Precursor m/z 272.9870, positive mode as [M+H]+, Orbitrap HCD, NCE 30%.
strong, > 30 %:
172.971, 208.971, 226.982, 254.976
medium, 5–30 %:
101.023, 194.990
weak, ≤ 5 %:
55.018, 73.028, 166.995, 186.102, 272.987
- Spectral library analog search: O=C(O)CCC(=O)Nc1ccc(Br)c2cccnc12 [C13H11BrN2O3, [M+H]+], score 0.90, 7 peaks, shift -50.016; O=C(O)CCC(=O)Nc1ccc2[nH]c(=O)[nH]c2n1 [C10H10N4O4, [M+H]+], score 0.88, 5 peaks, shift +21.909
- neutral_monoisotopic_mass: 271.9797
- Based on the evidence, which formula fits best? C9H9BrN2O3
- Structural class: Organic nitrogen compounds > Organonitrogen compounds > N-arylamides
- Name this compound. Bikinin
- Proposed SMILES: O=C(O)CCC(=O)Nc1ccc(Br)cn1
